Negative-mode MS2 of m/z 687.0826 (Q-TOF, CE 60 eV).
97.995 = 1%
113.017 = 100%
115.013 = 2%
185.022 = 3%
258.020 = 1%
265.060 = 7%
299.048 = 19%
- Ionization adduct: [2M-H]-
- Proposed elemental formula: C14H11F3N2O3S
- Formula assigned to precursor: C28H21F6N4O6S2-
- Canonical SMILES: O=C(Cc1ccccc1C(F)(F)F)NCc1nc(C(=O)O)cs1
